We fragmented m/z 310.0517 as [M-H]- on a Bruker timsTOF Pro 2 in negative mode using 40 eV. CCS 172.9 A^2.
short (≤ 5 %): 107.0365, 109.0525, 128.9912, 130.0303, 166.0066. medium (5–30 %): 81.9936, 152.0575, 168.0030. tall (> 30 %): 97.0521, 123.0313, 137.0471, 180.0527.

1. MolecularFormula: C12H11ClFN5O2
2. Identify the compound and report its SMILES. Cc1nc(NC(=O)CNC(=O)c2c(F)cccc2Cl)n[nH]1
